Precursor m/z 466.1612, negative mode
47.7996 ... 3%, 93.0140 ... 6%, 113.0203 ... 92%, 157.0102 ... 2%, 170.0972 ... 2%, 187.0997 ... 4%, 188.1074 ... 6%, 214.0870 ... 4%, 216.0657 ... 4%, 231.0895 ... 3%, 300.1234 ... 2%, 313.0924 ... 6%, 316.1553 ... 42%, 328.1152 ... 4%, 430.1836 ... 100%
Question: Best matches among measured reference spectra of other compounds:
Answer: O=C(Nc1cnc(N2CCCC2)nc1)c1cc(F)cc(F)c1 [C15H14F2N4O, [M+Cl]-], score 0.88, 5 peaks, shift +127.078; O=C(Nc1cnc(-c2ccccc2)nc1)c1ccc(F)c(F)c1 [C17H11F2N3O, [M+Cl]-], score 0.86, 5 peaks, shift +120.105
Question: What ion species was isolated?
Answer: [M+Cl]-
Question: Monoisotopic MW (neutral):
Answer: 431.1908
Question: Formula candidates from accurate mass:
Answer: C24H27F2NO4 (+2.3 ppm), C24H30FNO3S (-2.9 ppm), C18H29N3O9 (+3.3 ppm), C16H31F2N3O6S (+3.8 ppm), C18H30ClN5O5 (-4.1 ppm); 58 CHNOPSFCl formulas within 5 ppm
Question: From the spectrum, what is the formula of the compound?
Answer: C24H27F2NO4
Question: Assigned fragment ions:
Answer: 430.1836 C24H26F2NO4-, 316.1553 C18H22NO4-, 313.0924 C18H13F2NO2-, 188.1074 C12H14NO-, 113.0203 C6H3F2-
Question: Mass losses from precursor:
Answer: ClH (hydrogen chloride) to 430.1836
Question: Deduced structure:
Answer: c1cc(C2C(C(=O)OCC3CCCO3)=C(C)NC3=C2C(=O)CC(C)(C)C3)cc(F)c1F
Question: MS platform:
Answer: Orbitrap ID-X
Question: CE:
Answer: stepped or merged NCE 15/20/60
